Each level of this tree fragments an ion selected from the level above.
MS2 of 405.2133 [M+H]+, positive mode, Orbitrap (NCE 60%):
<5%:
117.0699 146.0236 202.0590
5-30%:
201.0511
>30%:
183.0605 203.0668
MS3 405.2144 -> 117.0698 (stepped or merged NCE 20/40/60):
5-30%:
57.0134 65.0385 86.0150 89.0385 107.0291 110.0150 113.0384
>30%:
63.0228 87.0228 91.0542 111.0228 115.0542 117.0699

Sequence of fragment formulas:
C26H27F2N2+ -(C17H18F2N2)-> C9H9+
- What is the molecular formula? C26H26F2N2
- So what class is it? Benzene and substituted derivatives / Diphenylmethanes
- Write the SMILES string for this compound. Fc1ccc(C(c2ccc(F)cc2)N2CCN(CC=Cc3ccccc3)CC2)cc1
- Substance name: flunarizine
